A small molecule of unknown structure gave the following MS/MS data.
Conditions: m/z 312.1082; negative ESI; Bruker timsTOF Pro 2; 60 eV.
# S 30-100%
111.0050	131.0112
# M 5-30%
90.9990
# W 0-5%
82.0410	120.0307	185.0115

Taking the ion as [M-H]-, the neutral mass is 312.1082 + 1.0073 = 313.1155 Da.
Of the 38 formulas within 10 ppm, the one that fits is C13H14F3N5O (+1.4 ppm, RDBE 8).
What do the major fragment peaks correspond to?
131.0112 C6H2F3-, loss of C7H11N5O
111.0050 C6HF2-, loss of C7H12FN5O
90.9990 C6F-, loss of C7H13F2N5O
Best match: 3-[(1-methyl-1H-1,2,4-triazol-5-yl)methyl]-1-[1-(3,4,5-trifluorophenyl)ethyl]urea (C13H14F3N5O), SMILES c1c(C(C)NC(=O)NCc2ncnn2C)cc(F)c(F)c1F
